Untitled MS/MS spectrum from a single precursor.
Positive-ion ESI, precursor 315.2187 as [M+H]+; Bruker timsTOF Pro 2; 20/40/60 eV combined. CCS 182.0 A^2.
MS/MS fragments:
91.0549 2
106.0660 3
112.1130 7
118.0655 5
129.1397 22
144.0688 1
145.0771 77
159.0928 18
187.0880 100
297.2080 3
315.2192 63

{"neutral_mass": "314.2107", "formula": "C18H26N4O", "rdbe": "8", "smiles": "Cc1cccc2[nH]c(CCC(=O)N3CCCC(C(C)N)C3)nc12", "name": "1-[3-(1-aminoethyl)piperidin-1-yl]-3-(4-methyl-1H-1,3-benzodiazol-2-yl)propan-1-one"}
